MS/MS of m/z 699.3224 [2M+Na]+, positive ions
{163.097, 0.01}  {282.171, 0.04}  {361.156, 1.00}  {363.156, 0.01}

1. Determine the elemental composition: C17H26N2O3S
2. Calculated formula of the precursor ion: C34H52N4NaO6S2+
3. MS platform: Bruker timsTOF Pro 2
4. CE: 40 eV
5. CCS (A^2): 257.7
